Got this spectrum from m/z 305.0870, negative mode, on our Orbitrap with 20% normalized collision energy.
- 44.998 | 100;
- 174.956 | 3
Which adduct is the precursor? [M+HCOO]-
Monoisotopic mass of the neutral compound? 260.0885
State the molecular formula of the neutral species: C10H11F3N4O
Which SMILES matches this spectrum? O=C(C1CC1)N1CCn2c(nnc2C(F)(F)F)C1
